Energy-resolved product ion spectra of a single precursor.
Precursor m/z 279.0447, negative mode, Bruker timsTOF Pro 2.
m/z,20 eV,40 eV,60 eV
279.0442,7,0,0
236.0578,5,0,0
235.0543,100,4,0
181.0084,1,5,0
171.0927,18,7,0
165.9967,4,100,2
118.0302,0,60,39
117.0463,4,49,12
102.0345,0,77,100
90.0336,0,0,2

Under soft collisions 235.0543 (C11H11N2O2S-) leads; under hard collisions 102.0345 (C7H4N-) leads.
ADDUCT	[M-H]-
FRAGMENTS	235.0543 C11H11N2O2S-; 165.9967 C7H4NO2S-; 102.0345 C7H4N-
FORMULA	C12H12N2O4S
SMILES	N#Cc1ccc(S(=O)(=O)N2CCC(C(=O)O)C2)cc1
